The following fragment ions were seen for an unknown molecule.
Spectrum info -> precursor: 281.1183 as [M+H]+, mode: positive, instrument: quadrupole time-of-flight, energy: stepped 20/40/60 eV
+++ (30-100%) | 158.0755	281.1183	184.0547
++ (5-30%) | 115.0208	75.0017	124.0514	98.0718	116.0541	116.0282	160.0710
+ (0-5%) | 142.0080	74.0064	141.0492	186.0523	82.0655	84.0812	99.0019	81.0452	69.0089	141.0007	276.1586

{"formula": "C11H16N6OS", "groups": "urea; pyrazole", "smiles": "CC(C)Cc1nnc(NC(=O)Nc2cnn(C)c2)s1"}
